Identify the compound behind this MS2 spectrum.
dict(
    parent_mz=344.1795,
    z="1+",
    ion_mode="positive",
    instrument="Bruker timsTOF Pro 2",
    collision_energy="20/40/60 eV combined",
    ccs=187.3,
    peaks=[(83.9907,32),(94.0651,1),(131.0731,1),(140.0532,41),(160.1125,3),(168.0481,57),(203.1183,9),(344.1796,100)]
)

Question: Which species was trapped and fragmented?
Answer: [M+H]+
Question: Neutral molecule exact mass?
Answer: 343.1718
Question: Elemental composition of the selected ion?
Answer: C19H26N3OS+
Question: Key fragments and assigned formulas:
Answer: 203.1183 C12H15N2O+, 168.0481 C8H10NOS+, 160.1125 C11H14N+, 140.0532 C7H10NS+, 83.9907 C3H2NS+
Question: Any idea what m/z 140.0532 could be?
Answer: C7H10NS+
Question: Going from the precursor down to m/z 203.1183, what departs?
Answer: C7H11NS
Question: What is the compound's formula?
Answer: C19H25N3OS
Question: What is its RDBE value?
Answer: 9
Question: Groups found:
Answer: amide, pyridine, piperidine, thiazole
Question: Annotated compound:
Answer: 2-{[1-(2-tert-butyl-1,3-thiazole-5-carbonyl)piperidin-4-yl]methyl}pyridine
Question: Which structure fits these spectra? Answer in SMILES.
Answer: CC(C)(C)c1ncc(C(=O)N2CCC(Cc3ccccn3)CC2)s1
